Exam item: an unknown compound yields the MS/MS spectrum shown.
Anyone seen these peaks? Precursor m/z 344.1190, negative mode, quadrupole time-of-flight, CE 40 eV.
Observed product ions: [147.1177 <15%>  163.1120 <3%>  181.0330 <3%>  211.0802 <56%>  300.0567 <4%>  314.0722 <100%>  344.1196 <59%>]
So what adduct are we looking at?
[M-H]-
Can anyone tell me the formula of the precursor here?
C16H18N5O2S-
Give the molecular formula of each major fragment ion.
314.0722 C14H12N5O2S-; 211.0802 C11H15O2S-; 147.1177 C11H15-
What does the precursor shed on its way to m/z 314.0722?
C2H6
So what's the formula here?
C16H19N5O2S
What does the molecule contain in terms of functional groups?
sulfonamide, benzene ring
Compound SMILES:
CCC(C)(C)c1ccc(S(=O)(=O)Nc2nc3cnccn3n2)cc1
Compound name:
4-(2-methylbutan-2-yl)-N-{[1,2,4]triazolo[1,5-a]pyrazin-2-yl}benzene-1-sulfonamide
